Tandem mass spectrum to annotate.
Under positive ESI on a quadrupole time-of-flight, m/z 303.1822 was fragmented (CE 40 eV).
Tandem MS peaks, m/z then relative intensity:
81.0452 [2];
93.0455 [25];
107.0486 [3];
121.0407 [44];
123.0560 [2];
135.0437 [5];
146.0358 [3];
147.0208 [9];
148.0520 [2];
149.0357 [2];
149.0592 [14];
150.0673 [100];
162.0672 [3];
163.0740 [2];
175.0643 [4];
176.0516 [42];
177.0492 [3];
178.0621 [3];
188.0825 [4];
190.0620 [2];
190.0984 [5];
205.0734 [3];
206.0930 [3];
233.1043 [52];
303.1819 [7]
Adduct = [M+H]+
Formula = C16H22N4O2
Smiles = c1(OC)ccc2ncc(C(=O)N(C(CC)CC)C3CC3)n2n1
